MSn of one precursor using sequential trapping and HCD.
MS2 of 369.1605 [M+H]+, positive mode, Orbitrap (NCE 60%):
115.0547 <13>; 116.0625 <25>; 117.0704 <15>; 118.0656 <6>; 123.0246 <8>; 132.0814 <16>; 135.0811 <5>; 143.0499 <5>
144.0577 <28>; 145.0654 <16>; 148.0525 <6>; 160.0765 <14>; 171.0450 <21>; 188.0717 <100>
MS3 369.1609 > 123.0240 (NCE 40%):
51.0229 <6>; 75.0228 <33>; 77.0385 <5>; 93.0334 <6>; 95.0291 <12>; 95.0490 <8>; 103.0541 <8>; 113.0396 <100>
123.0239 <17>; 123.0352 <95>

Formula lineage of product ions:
C21H22FN2O3+ -(C14H18N2O2)-> C7H4FO+
FORMULA: C21H21FN2O3
NAME: 7-[2-(4-fluorophenyl)morpholine-4-carbonyl]-2,3,4,5-tetrahydro-1H-1-benzazepin-2-one
SMILES: O=C1CCCc2cc(C(=O)N3CCOC(c4ccc(F)cc4)C3)ccc2N1
